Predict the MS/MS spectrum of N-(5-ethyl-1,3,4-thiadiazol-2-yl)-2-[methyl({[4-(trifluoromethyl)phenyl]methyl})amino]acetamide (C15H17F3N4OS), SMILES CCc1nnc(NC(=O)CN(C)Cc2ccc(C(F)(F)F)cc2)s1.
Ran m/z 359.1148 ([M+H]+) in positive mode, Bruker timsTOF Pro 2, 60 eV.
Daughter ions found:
ABUNDANT (over 30%):
159.0424
LESS ABUNDANT (5 to 30%):
109.0452
LOW ABUNDANCE (up to 5%):
139.0357
